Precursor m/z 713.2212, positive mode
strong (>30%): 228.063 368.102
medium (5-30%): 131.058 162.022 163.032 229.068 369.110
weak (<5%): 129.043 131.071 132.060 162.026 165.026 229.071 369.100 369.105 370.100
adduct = [2M+Na]+
neutral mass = 345.1147
formula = C17H19N3O3S
fragments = 228.063 C11H11NNaO3+, 163.032 C8H7N2S+, 131.058 C6H8N2Na+, 129.043 C6H6N2Na+
smiles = CC(Sc1nccn1C1CC1)C(=O)Nc1ccc2c(c1)OCCO2
instrument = Bruker timsTOF Pro 2
collision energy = 60 eV
ccs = 260.1
